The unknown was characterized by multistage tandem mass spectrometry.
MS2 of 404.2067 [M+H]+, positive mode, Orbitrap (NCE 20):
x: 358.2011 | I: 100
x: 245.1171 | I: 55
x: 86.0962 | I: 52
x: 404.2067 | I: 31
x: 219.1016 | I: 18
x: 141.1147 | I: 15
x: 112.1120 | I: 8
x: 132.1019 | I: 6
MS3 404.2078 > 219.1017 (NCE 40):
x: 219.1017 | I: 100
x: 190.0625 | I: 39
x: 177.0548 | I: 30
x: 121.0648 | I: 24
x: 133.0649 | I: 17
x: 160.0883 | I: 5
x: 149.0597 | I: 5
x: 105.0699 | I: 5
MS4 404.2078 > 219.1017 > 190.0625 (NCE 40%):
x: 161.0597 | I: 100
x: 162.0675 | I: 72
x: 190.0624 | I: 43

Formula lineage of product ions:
C22H30NO6+ -(C9H15NO3)-> C13H15O3+ -(C2H5)-> C11H10O3+
FORMULA: C22H29NO6
SMILES: CCCc1cc(=O)oc2c(C)c(OC(C)C(=O)NC(C(=O)O)C(C)CC)ccc12
NAME: EiM07-16925
